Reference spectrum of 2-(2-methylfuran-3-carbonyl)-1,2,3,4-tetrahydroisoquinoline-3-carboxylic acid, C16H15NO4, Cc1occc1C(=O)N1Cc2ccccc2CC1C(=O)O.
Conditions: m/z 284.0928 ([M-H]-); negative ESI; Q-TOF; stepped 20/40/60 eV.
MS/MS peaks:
<5% | 81.0347 [C5H5O-] / 108.0457 [C6H6NO-] / 123.0323 [C6H5NO2-] / 124.0402 [C6H6NO2-] / 130.0660 [C9H8N-] / 158.0614 [C10H8NO-] / 174.0927 / 196.0767 [C13H10NO-] / 197.0843 / 222.0930 [C15H12NO-] / 225.0791 [C14H11NO2-]
5-30% | 115.0555 [C9H7-] / 198.0924 [C13H12NO-] / 210.0921 [C14H12NO-] / 212.1076 [C14H14NO-]
>30% | 240.1031 [C15H14NO2-] / 284.0930 [C16H14NO4-]
